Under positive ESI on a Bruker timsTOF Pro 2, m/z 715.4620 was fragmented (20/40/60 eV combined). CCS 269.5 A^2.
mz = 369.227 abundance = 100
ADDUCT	[2M+Na]+
FORMULA	C19H30N4O2
FRAGMENTS	369.227 C19H30N4NaO2+
